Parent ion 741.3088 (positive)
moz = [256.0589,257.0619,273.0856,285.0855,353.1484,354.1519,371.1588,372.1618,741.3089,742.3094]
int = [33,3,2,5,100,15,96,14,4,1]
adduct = [2M+H]+
neutral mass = 370.1504
formula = C18H21F3N2O3
instrument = Bruker timsTOF Pro 2
collision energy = 20/40/60 eV combined
ccs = 255.7
